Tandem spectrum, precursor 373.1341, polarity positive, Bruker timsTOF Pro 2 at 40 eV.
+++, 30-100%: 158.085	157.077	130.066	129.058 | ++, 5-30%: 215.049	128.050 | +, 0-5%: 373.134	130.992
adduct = [M+H]+
formula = C18H20N4O3S
smiles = c1ccc2nc(N(C)S(=O)(=O)c3cnn(C4CCOCC4)c3)ccc2c1
